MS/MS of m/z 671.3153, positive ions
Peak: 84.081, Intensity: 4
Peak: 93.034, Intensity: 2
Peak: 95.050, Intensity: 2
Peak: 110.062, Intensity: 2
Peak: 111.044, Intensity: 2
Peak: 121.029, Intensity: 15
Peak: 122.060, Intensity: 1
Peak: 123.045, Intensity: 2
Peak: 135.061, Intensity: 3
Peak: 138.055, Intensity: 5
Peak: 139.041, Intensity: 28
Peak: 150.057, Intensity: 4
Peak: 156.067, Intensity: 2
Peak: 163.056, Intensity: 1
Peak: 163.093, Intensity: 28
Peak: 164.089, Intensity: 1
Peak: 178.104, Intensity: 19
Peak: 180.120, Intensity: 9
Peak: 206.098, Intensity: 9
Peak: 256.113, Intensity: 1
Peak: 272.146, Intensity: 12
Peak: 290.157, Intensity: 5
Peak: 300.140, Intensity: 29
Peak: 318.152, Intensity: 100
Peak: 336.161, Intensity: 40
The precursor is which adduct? [2M+H]+. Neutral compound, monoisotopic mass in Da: 335.1533. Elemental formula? C18H22FNO4. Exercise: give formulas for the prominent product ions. 336.161 C18H23FNO4+; 300.140 C18H19FNO2+; 138.055 C7H8NO2+; 135.061 C9H8F+; 84.081 C5H10N+. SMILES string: CC1CCN(C(=O)C2=CC(O)C(O)C(O)C2)C1c1cccc(F)c1. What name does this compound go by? (1R,2S,3R)-5-[2-(3-fluorophenyl)-3-methylpyrrolidine-1-carbonyl]cyclohex-4-ene-1,2,3-triol. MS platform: Bruker timsTOF Pro 2. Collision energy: 60 eV. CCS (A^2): 246.7.
